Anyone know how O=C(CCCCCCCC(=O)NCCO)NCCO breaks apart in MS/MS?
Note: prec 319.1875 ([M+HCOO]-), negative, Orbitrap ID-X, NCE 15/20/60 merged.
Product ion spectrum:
mass	41.9982	44.9978	125.0968	273.1811	319.1866
Relative	2	78	4	100	5
